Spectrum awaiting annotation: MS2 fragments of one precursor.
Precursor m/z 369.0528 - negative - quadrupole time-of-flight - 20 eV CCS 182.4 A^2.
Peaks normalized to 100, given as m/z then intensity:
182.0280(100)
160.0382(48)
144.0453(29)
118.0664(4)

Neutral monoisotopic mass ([M-H]-): 369.0528 + 1.0073 = 370.0601 Da
Taking C16H13F3N2O3S from the 175 candidates at 10 ppm (+0.5 ppm error, RDBE 10).
Explained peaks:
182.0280 C8H8NO2S-, loss of C8H4F3NO
160.0382 C7H5F3N-, loss of C9H7NO3S
144.0453 C9H6NO-, loss of C7H6F3NO2S
118.0664 C8H8N-, loss of C8H4F3NO3S
Suggested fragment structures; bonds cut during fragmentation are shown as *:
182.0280 *NC1CS(=O)(=O)c2ccccc21
160.0382 *Nc1ccc(C(F)(F)F)cc1
Match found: C16H13F3N2O3S / O=C(Nc1ccc(C(F)(F)F)cc1)NC1CS(=O)(=O)c2ccccc21
